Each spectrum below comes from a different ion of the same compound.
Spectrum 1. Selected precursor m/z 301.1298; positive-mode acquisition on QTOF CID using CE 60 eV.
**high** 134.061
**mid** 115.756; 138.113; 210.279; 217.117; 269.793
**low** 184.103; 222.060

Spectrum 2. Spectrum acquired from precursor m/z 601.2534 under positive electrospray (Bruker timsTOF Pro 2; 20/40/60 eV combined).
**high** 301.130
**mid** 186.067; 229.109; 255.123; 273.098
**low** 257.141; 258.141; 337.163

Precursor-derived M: 300.1225 from 301.1298 as [M+H]+, 300.1231 from 601.2534 as [2M+H]+.
- Give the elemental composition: C15H16N4O3
- Assign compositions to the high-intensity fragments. from the [2M+H]+ precursor, 301.130 C15H17N4O3+; 273.098 C13H13N4O3+; 229.109 C12H13N4O+; 186.067 C10H8N3O+
- Which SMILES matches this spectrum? Cc1cc(C(=O)NC2(C(=O)O)CCC2)ccc1-n1cncn1
